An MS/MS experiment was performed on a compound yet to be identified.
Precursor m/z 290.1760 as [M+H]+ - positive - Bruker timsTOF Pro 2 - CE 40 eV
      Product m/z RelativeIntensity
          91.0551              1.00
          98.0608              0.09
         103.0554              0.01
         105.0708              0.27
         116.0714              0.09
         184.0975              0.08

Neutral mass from [M+H]+: 290.1760 - 1.0073 = 289.1687 Da.
10 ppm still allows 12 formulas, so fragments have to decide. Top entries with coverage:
C10H23N7OS +0.8 ppm, 99%
C17H23NO3 +3.2 ppm, 100%
C11H24N5O2P +6.8 ppm, 99%
Fragment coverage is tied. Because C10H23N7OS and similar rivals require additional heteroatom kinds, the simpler C17H23NO3 is chosen (+3.2 ppm; RDBE 7).
How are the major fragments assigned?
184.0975 C9H14NO3+, loss of C8H10
116.0714 C5H10NO2+, loss of C12H14O
105.0708 C8H9+, loss of C9H15NO3
98.0608 C5H8NO+, loss of C12H16O2
91.0551 C7H7+, loss of C10H17NO3; benzyl/tropylium
Parts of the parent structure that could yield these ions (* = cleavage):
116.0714 *N1CCC(C(=O)O)C1
105.0708 *C(*)Cc1ccccc1
91.0551 *Cc1ccccc1
Candidate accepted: CC(C)C(Cc1ccccc1)C(=O)N1CCC(C(=O)O)C1, C17H23NO3.
